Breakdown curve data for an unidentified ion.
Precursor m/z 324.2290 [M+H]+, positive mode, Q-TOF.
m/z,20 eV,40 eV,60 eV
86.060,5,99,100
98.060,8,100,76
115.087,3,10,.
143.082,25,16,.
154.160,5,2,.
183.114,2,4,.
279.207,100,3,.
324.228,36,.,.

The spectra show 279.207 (C16H27N2O2+) as the strongest signal at low energy, with 86.060 (C4H8NO+) taking its place at high energy.
1. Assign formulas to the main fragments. 279.207 C16H27N2O2+, 143.082 C6H11N2O2+, 98.060 C5H8NO+, 86.060 C4H8NO+
2. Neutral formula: C17H29N3O3
3. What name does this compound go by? 4-{[cyclopropyl(4-methylcyclohexyl)carbamoyl]methyl}morpholine-3-carboxamide
4. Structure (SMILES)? CC1CCC(N(C(=O)CN2CCOCC2C(N)=O)C2CC2)CC1
